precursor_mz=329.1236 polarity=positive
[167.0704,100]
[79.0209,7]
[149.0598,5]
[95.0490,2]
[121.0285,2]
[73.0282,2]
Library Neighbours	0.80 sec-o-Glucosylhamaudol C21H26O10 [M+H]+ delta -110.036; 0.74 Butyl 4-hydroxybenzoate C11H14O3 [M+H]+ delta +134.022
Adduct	[M+H]+
Candidate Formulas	C15H20O8 (+1.5 ppm), C16H16N4O4 (-2.5 ppm), C9H22ClN6O3P (-5.0 ppm); 29 CHNOPSFCl formulas within 5 ppm
Formula	C15H20O8
Smiles	O=C(CCOC1OC(CO)C(O)C(O)C1O)c1ccc(O)cc1
Main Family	Pinaceae
Instrument	Orbitrap ID-X
Collision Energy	NCE 15%
